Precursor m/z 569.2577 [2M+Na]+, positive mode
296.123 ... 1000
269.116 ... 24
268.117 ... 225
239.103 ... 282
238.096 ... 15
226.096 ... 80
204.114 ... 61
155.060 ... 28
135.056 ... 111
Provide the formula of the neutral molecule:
C12H15N7O
Which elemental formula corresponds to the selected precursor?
C24H30N14NaO2+
What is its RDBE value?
9
Q: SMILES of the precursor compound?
O=C(c1cc2n(n1)CCC2)N1CCCC1c1nnn[nH]1
Instrument:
Bruker timsTOF Pro 2
Which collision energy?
stepped 20/40/60 eV
Collision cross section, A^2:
231.6
